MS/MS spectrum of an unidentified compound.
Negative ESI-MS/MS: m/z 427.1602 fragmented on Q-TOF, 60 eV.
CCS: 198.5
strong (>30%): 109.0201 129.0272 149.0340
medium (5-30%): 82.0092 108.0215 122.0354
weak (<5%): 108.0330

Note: [M+HCOO]- assumed; M = 427.1602 - 44.9982 = 382.1620 Da.
Mass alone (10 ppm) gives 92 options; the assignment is C18H21F3N4O2, error +0.9 ppm, RDBE 9.
With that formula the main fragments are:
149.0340 C5H4F3N2-, loss of C14H18N2O4
129.0272 C5H3F2N2-, loss of C14H19FN2O4
122.0354 C5H4N3O-, loss of C14H18F3NO3
109.0201 C5H2FN2-, loss of C14H20F2N2O4
108.0330 C5H4N2O-, loss of C14H18F3N2O3
Fragment-to-structure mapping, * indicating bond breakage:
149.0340 *c1cnn(CC(F)(F)F)c1
108.0330 *Cn1cc(C(*)=O)cn1
So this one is N-[2-(morpholin-4-yl)-2-phenylethyl]-1-(2,2,2-trifluoroethyl)-1H-pyrazole-4-carboxamide, C18H21F3N4O2, with SMILES O=C(NCC(c1ccccc1)N1CCOCC1)c1cnn(CC(F)(F)F)c1.
